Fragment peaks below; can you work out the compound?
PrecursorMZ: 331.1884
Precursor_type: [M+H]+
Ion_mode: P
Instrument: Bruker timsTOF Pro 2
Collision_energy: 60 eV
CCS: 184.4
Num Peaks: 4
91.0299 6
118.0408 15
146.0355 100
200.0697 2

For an [M+H]+ ion, the uncharged species has mass 331.1884 - 1.0073 = 330.1811 Da.
Mass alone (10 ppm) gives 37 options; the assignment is C16H22N6O2, error +2.1 ppm, RDBE 9.
What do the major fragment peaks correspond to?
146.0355 C7H4N3O+, loss of C9H19N3O
118.0408 C6H4N3+, loss of C10H19N3O2
Annotated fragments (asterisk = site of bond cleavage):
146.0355 *C(=O)c1cnn2ccncc12
118.0408 *c1cnn2ccncc12
Annotation: c12cnccn1ncc2C(=O)NC1CCN(CC(=O)N(C)C)CC1, C16H22N6O2
